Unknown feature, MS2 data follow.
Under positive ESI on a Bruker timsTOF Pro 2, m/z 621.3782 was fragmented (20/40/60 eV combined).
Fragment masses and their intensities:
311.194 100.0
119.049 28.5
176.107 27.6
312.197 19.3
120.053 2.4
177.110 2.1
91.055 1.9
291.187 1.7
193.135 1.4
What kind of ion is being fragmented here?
[2M+H]+
So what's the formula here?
C17H24F2N2O
Top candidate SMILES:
CCCNC(=O)c1cccc(CNC2CC(CF)(CF)C2)c1
